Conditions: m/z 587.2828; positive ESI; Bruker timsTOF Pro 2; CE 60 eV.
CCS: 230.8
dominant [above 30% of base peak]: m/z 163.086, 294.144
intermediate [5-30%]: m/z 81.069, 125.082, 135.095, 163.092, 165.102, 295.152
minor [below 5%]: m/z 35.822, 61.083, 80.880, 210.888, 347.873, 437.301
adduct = [2M+H]+
neutral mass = 293.1376
formula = C14H19N3O4
fragments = 294.144 C14H20N3O4+, 165.102 C9H13N2O+, 163.086 C9H11N2O+
rdbe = 7
groups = carboxylic acid; amide; morpholine; pyrimidine
name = 4-[2-methyl-4-(propan-2-yl)pyrimidine-5-carbonyl]morpholine-2-carboxylic acid
smiles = Cc1ncc(C(=O)N2CCOC(C(=O)O)C2)c(C(C)C)n1
